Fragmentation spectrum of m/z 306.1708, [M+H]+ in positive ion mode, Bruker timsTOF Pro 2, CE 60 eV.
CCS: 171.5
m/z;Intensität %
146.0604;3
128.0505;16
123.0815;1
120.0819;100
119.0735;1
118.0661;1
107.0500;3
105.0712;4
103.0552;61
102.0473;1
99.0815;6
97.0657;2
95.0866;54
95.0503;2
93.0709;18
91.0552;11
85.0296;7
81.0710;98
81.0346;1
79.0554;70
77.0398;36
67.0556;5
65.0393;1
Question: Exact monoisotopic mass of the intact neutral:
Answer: 305.1627
Question: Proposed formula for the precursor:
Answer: C17H24NO4+
Question: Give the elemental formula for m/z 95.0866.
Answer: C7H11+
Question: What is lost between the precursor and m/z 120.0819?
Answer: C9H14O4
Question: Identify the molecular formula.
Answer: C17H23NO4
Question: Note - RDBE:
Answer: 7
Question: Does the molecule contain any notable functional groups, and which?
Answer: carboxylic acid; amide; benzene ring
Question: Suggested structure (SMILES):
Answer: CC1CCC(CCC(=O)NC(Cc2ccccc2)C(=O)O)O1
Question: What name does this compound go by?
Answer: 2-[3-(5-methyloxolan-2-yl)propanamido]-3-phenylpropanoic acid
